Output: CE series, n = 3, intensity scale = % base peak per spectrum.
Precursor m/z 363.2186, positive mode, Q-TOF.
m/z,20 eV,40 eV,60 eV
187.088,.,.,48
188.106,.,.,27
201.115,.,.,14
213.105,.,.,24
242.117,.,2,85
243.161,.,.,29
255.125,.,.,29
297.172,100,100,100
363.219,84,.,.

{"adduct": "[M+H]+", "formula": "C22H26N4O", "smiles": "Cc1ccc(-c2nnc3n2CCCCC3)cc1NC(=O)C1CC2C=CC1C2"}
